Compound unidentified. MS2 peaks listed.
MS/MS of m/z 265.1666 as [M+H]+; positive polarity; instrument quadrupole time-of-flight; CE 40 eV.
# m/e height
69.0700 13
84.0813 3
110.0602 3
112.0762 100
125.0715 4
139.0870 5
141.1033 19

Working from [M+H]+: M = 265.1666 - 1.0073 = 264.1593 Da.
Entry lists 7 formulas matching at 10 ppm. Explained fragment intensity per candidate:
C10H21FN4O3 -1.7 ppm, 92%
C13H20N4O2 +2.6 ppm, 100%
C11H25N2O3P -3.6 ppm, 92%
C8H21ClN8 +5.9 ppm, 92%
Final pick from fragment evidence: C13H20N4O2, at +2.6 ppm, RDBE 6.
MS2 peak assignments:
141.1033 C7H13N2O+, loss of C6H8N2O
139.0870 C7H11N2O+, loss of C6H10N2O
125.0715 C6H9N2O+, loss of C7H12N2O
112.0762 C6H10NO+, loss of C7H11N3O
110.0602 C6H8NO+, loss of C7H13N3O
84.0813 C5H10N+, loss of C8H11N3O2
69.0700 C5H9+, loss of C8H12N4O2
Fragment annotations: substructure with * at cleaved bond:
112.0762 *CCC1CCNC1=O
110.0602 *CCC1CCNC1=O
Conclusion: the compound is n1(C)nc(O)c2c1CN(CCC1CCNC1=O)CC2, formula C13H20N4O2.
